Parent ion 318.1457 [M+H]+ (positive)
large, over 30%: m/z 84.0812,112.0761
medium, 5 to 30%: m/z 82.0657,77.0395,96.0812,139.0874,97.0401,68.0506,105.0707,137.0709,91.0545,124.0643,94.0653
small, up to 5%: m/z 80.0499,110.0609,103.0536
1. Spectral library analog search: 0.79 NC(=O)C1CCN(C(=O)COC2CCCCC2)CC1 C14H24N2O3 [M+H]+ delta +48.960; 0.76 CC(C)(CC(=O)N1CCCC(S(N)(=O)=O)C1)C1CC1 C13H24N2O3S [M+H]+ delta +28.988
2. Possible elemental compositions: C16H19N3O4 (+2.7 ppm), C14H16FN7O (-5.1 ppm), C12H25ClFNO5 (-6.6 ppm); 41 CHNOPSFCl formulas within 10 ppm
3. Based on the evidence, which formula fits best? C16H19N3O4
4. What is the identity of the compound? 5-methyl-3-{2-oxo-2-[(2S)-2-(phenoxymethyl)pyrrolidin-1-yl]ethyl}-2,3-dihydro-1,3,4-oxadiazol-2-one
5. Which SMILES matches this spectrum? Cc1nn(CC(=O)N2CCCC2COc2ccccc2)c(=O)o1
6. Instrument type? Bruker timsTOF Pro 2
7. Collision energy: 60 eV
8. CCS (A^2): 170.4
